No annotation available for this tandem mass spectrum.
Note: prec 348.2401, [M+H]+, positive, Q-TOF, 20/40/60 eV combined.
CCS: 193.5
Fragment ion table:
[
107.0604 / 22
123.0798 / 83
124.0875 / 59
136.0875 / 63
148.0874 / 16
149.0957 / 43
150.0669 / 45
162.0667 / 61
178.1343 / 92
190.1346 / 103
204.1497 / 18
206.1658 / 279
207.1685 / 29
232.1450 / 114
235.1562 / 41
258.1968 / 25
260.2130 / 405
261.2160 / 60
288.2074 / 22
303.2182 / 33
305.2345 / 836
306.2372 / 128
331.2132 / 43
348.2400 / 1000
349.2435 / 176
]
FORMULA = C18H29N5O2
SMILES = CCCC(NC(N)=O)C(=O)Nc1cnc(N2CCCCC2C)c(C)c1
